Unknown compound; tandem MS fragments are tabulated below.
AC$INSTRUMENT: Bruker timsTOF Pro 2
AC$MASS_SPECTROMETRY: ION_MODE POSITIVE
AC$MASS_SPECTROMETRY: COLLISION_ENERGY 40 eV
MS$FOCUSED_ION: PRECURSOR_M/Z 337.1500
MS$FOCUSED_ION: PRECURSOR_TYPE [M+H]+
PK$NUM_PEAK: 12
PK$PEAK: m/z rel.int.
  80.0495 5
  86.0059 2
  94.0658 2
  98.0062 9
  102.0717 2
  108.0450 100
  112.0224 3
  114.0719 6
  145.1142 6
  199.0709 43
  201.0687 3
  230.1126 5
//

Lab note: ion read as [M+H]+, so M = 337.1500 - 1.0073 = 336.1427 Da.
Taking C16H21FN4OS from the 49 candidates at 10 ppm (+2.1 ppm error, RDBE 8).
Can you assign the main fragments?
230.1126 C10H17FN3S+, loss of C6H5NO
199.0709 C9H12FN2S+, loss of C7H10N2O
145.1142 C7H14FN2+, loss of C9H8N2OS
114.0719 C6H9FN+, loss of C10H13N3OS
108.0450 C6H6NO+, loss of C10H16FN3S
98.0062 C4H4NS+, loss of C12H18FN3O
80.0495 C5H6N+, loss of C11H16FN3OS
Fragment-to-structure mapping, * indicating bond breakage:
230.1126 *N(C)CC1CC(F)CN1Cc1nccs1
199.0709 *CC1CC(F)CN1Cc1nccs1
145.1142 *CN1CC(F)CC1CN(*)C
114.0719 *CC1CC(F)CN1C*
Spectrum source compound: Cc1[nH]ccc1C(=O)N(C)CC1CC(F)CN1Cc1nccs1, C16H21FN4OS.
